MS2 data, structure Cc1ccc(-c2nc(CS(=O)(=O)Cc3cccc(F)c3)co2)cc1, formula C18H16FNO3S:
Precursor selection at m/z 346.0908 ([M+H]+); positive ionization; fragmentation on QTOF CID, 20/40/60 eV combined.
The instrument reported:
109.0453 (18, C7H6F+), 115.0549 (30), 117.0704 (100), 118.0672 (35), 144.0812 (28, C10H10N+), 172.0761 (67, C11H10NO+), 173.0834 (38, C11H11NO+), 346.0913 (34, C18H17FNO3S+)
